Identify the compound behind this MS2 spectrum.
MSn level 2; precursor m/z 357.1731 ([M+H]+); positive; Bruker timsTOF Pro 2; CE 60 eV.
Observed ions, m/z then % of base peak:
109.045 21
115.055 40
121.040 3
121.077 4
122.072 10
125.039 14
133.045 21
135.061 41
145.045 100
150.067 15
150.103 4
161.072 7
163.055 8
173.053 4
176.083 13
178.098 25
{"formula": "C19H21FN4O2", "smiles": "NC(=O)c1c[nH]c(C2CCN(C(=O)C3CC3c3ccccc3F)CC2)n1"}
